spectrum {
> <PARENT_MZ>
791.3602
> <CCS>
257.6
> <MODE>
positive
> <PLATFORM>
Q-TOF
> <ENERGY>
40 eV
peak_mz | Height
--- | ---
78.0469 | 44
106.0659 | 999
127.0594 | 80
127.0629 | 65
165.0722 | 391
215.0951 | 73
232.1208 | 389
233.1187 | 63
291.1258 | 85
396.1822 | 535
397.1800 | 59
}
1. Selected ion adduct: [2M+H]+
2. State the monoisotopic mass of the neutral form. 395.1758
3. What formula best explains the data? C21H22FN5O2
4. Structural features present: urea; benzene ring; pyridine; pyrazole; aryl fluoride
5. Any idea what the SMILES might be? O=C(Nc1ccn(CCc2ccncc2)n1)NC1CCCOc2cc(F)ccc21
6. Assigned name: 1-(8-fluoro-2,3,4,5-tetrahydro-1-benzoxepin-5-yl)-3-{1-[2-(pyridin-4-yl)ethyl]-1H-pyrazol-3-yl}urea
